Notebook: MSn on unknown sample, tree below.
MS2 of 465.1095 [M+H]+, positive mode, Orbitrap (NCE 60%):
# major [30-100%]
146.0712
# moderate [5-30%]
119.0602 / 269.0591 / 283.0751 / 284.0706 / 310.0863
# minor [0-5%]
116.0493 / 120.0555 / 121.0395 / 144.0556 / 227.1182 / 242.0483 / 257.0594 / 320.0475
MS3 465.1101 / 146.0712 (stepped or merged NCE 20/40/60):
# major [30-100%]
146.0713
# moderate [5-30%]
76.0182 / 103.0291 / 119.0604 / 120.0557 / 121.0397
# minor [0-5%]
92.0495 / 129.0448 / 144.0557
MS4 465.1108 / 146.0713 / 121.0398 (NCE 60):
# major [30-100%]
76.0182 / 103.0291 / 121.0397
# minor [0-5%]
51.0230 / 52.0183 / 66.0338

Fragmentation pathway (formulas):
C22H19Cl2N8+, minus C14H11Cl2N5 gives C8H8N3+
Q: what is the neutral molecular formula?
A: C22H18Cl2N8
Q: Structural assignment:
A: Cc1cnc(-c2cnc(NCCNc3ccc(C#N)cn3)nc2-c2ccc(Cl)cc2Cl)[nH]1
